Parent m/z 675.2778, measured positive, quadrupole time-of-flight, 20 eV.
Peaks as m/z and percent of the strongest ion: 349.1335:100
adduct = [2M+Na]+
formula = C16H20F2N2O3
